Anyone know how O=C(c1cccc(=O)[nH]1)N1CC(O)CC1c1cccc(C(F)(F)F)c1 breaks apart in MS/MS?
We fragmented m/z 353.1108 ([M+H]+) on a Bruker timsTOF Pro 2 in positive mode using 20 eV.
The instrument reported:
[94.0290 7% / 122.0240 33% / 139.0509 5% / 163.0508 25% / 177.0511 6% / 181.0613 100% / 295.0883 14% / 315.0946 34% / 317.0906 11% / 318.0795 9% / 335.1007 78% / 353.1111 14%]
